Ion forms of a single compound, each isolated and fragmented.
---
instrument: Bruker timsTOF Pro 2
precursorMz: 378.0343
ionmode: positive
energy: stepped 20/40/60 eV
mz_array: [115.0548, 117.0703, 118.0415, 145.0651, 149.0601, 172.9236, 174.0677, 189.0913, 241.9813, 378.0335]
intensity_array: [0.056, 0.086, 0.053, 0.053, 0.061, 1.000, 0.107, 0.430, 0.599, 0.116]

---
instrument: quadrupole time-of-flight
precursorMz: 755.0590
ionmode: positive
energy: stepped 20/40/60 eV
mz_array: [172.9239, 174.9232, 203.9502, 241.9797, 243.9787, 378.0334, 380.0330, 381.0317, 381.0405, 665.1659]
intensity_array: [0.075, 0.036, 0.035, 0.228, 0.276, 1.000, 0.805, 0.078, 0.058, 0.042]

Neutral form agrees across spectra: 377.0270 from 378.0343 as [M+H]+; 377.0259 from 755.0590 as [2M+H]+.
State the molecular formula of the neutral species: C17H16BrNO4. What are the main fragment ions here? from the [2M+H]+ precursor, 378.0334 C17H17BrNO4+, 241.9797 C9H9BrNO2+, 172.9239 C5H2BrO2+. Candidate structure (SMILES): c1ccc2c(c1C1CCCN1C(=O)c1occc1Br)OCCO2.
